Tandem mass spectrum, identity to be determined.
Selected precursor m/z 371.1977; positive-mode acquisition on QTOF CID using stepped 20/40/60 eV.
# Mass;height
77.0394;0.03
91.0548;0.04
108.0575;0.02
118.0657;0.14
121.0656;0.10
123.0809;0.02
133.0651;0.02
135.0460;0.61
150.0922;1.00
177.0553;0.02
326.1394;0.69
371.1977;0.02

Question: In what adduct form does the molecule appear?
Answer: [M+H]+
Question: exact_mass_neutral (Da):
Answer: 370.1893
Question: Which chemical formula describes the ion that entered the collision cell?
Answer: C21H27N2O4+
Question: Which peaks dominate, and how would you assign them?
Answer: 326.1394 C19H20NO4+; 150.0922 C9H12NO+; 135.0460 C8H7O2+; 121.0656 C8H9O+; 118.0657 C8H8N+
Question: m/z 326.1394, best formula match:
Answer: C19H20NO4+
Question: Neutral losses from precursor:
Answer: C2H7N (dimethylamine or ethylamine) to 326.1394
Question: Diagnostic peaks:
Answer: 135.0460 = methylenedioxybenzyl or methoxybenzoyl, 91.0548 = benzyl/tropylium, 77.0394 = phenyl
Question: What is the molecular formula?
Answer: C21H26N2O4
Question: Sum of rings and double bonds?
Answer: 10
Question: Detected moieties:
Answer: amide; methoxy; tertiary amine; benzene ring
Question: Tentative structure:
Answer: c1(C(CNC(=O)CCc2ccc3c(c2)OCO3)N(C)C)ccc(OC)cc1
